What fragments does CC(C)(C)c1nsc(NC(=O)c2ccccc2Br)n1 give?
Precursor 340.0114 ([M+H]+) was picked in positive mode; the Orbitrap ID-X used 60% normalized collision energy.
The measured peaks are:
strong (>30%): 182.9439 [C7H4BrO+]
medium (5-30%): 172.9594 94.0409
weak (<5%): 186.9208 154.9489 [C6H4Br+]
